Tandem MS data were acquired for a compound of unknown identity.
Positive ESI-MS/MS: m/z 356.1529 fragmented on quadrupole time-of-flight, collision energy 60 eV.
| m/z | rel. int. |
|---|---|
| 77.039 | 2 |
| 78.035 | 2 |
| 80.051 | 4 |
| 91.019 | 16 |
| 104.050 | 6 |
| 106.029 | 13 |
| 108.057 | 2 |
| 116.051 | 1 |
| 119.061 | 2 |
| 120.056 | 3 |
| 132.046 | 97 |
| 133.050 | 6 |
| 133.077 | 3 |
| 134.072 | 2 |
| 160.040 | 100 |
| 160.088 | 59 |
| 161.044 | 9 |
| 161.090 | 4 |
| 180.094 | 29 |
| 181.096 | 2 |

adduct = [M+H]+
formula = C18H18FN5O2
groups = amide, aniline nitrogen, benzene ring, pyrrolidine
smiles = Cc1nc2c(C(=O)NCC3CC(F)CN3c3cccnn3)cccc2o1
